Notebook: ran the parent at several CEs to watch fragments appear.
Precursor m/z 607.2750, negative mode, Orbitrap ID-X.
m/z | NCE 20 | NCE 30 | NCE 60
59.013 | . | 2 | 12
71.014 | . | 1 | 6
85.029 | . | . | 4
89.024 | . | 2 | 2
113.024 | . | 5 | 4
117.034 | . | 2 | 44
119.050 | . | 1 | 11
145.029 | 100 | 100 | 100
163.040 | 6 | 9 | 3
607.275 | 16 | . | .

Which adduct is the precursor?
[M-H]-
What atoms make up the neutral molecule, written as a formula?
C31H44O12
Enter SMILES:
CC(C)=CCCC(C)=CCOC1OC(CO)C(OC(=O)C=Cc2ccc(O)cc2)C(OC2OC(C)C(O)C(O)C2O)C1O
Compound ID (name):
ligurobustoside C
Known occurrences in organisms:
Ligustrum robustum, Ligustrum pricei
